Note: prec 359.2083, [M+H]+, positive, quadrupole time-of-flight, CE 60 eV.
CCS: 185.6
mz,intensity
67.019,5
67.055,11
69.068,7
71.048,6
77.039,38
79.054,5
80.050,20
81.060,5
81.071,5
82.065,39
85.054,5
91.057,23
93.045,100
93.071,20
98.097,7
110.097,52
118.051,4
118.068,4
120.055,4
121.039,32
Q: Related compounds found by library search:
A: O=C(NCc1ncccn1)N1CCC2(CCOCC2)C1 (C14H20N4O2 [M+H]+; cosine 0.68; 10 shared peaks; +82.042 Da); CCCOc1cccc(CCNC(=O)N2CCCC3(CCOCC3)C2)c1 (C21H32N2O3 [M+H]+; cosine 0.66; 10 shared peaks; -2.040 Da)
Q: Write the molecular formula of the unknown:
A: C19H26N4O3
Q: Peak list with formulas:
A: 121.039 C6H5N2O+; 110.097 C7H12N+; 93.071 C7H9+; 93.045 C5H5N2+; 82.065 C5H8N+; 80.050 C5H6N+; 77.039 C6H5+; 67.055 C5H7+
Q: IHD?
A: 9
Q: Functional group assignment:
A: amide, alcohol, pyrrolidine
Q: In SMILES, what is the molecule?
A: Cc1cnc(C(=O)N2CCC(NC(=O)CC3(O)CCC3)C23CCC3)cn1
